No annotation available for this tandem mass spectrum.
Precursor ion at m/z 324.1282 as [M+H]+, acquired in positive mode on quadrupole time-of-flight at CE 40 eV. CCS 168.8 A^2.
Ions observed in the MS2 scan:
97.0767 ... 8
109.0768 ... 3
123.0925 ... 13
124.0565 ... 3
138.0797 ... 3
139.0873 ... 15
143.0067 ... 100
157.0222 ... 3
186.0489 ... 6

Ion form [M+H]+; neutral M computed as 324.1282 - 1.0073 = 323.1209.
Accurate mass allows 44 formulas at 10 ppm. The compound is C16H19ClFN3O (+2.6 ppm, 8 rings plus double bonds).
Explaining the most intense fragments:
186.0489 C9H10ClFN+, loss of C7H10N2O
143.0067 C7H5ClF+, loss of C9H15N3O
139.0873 C7H11N2O+, loss of C9H9ClFN
124.0565 C7H7FN+, loss of C9H13ClN2O
97.0767 C5H9N2+, loss of C11H11ClFNO
Which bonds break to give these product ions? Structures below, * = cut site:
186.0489 *CCN(*)Cc1cc(F)ccc1Cl
143.0067 *Cc1cc(F)ccc1Cl
139.0873 *OCC(*)c1c(C)n[nH]c1C
97.0767 *c1c(C)n[nH]c1C
Conclusion: 4-[(2-chloro-5-fluorophenyl)methyl]-3-(3,5-dimethyl-1H-pyrazol-4-yl)morpholine, C16H19ClFN3O, Cc1n[nH]c(C)c1C1COCCN1Cc1cc(F)ccc1Cl.
